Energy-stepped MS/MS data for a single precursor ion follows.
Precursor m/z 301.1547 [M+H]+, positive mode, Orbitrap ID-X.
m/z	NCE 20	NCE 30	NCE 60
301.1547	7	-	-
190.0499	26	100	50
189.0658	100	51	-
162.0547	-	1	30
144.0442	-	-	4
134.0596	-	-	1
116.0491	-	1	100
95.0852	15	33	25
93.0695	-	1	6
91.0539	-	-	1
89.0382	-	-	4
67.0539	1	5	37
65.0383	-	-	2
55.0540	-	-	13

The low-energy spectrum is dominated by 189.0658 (C10H9N2O2+), the high-energy spectrum by 116.0491 (C8H6N+).
fragments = 190.0499 C10H8NO3+; 189.0658 C10H9N2O2+; 162.0547 C9H8NO2+; 116.0491 C8H6N+; 95.0852 C7H11+; 67.0539 C5H7+; 55.0540 C4H7+
formula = C17H20N2O3
smiles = O=C(NC1CCC(CO)CC1)c1coc(-c2ccccc2)n1
name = 2-phenyl-N-[(1r,4r)-4-(hydroxymethyl)cyclohexyl]-1,3-oxazole-4-carboxamide
